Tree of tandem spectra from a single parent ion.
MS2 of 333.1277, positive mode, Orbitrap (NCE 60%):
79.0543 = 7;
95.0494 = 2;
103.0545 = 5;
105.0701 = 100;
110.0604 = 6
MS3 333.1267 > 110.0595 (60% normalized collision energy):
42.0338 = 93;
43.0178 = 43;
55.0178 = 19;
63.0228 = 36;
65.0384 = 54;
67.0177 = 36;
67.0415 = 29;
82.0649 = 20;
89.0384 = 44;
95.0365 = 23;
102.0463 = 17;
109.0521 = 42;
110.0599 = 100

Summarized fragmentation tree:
C17H21N2O3S+ -(C11H13NO2S)-> C6H8NO+
1. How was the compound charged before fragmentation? [M+H]+
2. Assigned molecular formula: C17H20N2O3S
3. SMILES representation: Cc1cc(OC2CN(S(=O)(=O)CCc3ccccc3)C2)ccn1
